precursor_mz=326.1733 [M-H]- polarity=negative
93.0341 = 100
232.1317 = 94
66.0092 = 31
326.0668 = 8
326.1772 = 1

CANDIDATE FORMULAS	C16H21N7O (-0.6 ppm), C18H24F3NO (-1.3 ppm), C14H31FNO2PS (+2.6 ppm), C15H25N3O5 (+3.5 ppm); 15 CHNOPSFCl formulas within 5 ppm
FORMULA	C16H21N7O
SMILES	CCNc1nc(NCC)nc(N(C#N)CCOc2ccccc2)n1
NAME	4,6-bis(ethylamino)-1,3,5-triazin-2-yl(2-phenoxyethyl)cyanamide
INSTRUMENT	Orbitrap ID-X
COLLISION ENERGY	NCE 20
